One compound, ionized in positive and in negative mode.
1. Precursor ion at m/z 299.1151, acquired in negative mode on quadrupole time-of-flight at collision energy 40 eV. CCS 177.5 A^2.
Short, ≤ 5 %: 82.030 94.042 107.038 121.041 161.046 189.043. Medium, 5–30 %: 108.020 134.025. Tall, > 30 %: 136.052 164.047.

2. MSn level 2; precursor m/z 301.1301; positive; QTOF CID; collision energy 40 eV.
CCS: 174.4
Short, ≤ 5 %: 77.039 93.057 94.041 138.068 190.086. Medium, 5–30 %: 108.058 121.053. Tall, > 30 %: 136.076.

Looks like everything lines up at 300.1224 from 299.1151 as [M-H]-, 300.1228 from 301.1301 as [M+H]+ neutral.
Formula	C15H16N4O3
Fragments	from the [M+H]+ precursor, 136.076 C8H10NO+; 121.053 C5H5N4+; 108.058 C5H6N3+
Smiles	COc1ccc(N2CC(C(=O)Nc3cn[nH]c3)CC2=O)cc1
